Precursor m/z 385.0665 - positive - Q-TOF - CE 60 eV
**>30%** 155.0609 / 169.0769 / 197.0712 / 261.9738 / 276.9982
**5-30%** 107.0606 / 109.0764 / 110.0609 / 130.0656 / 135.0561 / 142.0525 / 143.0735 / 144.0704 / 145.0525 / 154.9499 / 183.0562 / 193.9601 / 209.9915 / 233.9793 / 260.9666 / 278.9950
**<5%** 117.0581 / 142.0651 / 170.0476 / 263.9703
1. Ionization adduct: [M+H]+
2. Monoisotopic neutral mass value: 384.0586
3. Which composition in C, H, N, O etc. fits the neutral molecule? C18H17BrN4O
4. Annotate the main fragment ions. 276.9982 C12H10BrN2O+; 261.9738 C11H7BrN2O+; 260.9666 C11H6BrN2O+; 233.9793 C10H7BrN2+; 197.0712 C12H9N2O+; 169.0769 C11H9N2+; 135.0561 C7H7N2O+; 109.0764 C6H9N2+
5. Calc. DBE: 12
6. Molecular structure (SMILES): CCc1c(C(=O)Nc2cnccc2C)cnn1-c1ccc(Br)cc1
